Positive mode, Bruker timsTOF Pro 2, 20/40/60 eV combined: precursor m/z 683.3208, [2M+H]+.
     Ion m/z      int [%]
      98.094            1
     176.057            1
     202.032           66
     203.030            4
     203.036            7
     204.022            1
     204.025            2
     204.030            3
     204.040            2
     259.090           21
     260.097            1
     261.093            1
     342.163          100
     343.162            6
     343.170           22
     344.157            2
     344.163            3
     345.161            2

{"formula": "C19H23N3OS", "smiles": "Cc1nc(-c2ccc(C(=O)N(C3CCNCC3)C3CC3)cc2)cs1"}
